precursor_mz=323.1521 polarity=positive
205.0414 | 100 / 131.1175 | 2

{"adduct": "[M+H]+", "neutral_mass": "322.1448", "candidate_formulas": "C17H23ClN2O2 (+0.1 ppm), C10H22F4N4OS (-0.7 ppm), C13H24FN2O4P (-2.9 ppm); 19 CHNOPSFCl formulas within 5 ppm", "formula": "C17H23ClN2O2", "smiles": "Cc1c(Cl)cccc1-c1ccc(CNCCNCC(C)O)o1", "instrument": "Orbitrap ID-X", "collision_energy": "20% (normalized)"}
